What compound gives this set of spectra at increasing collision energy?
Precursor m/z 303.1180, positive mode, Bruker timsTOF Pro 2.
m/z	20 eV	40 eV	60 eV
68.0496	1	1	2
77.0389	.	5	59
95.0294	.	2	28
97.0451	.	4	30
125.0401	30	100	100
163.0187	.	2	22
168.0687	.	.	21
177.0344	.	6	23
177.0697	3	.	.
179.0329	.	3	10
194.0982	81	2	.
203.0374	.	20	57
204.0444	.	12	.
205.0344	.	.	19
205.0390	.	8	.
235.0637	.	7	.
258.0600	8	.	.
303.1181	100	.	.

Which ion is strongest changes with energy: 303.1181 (C13H20FN2O3S+) at the low end, 125.0401 (C7H6FO+) at the high end.
ADDUCT: [M+H]+
FRAGMENTS: 194.0982 C11H13FNO+; 125.0401 C7H6FO+; 97.0451 C6H6F+; 95.0294 C6H4F+; 77.0389 C6H5+
FORMULA: C13H19FN2O3S
SMILES: CCNS(=O)(=O)C1CCN(Cc2cc(O)cc(F)c2)C1
